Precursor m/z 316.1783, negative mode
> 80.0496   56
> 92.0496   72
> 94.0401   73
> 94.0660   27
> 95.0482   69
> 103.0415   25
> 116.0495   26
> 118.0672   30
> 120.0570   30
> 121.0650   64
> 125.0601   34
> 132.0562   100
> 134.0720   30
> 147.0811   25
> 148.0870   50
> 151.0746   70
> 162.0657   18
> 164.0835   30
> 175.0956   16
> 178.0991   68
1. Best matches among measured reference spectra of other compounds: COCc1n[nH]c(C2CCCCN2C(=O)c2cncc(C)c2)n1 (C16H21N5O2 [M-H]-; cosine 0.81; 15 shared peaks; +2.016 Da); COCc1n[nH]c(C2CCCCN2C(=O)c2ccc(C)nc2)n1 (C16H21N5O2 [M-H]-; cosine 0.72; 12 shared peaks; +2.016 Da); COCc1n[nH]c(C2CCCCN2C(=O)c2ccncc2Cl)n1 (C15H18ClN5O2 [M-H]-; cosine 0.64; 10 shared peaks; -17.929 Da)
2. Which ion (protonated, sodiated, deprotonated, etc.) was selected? [M-H]-
3. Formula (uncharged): C16H23N5O2
4. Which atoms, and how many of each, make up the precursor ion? C16H22N5O2-
5. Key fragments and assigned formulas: 178.0991 C9H12N3O-, 164.0835 C8H10N3O-, 148.0870 C8H10N3-, 132.0562 C7H6N3-, 120.0570 C6H6N3-, 94.0401 C4H4N3-, 92.0496 C6H6N-, 80.0496 C5H6N-
6. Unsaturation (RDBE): 8
7. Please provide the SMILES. COCc1n[nH]c(C2CCCCN2C(=O)c2ccc(C)n2C)n1
8. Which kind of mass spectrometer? Bruker timsTOF Pro 2
9. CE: 60 eV
10. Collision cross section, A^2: 178.6
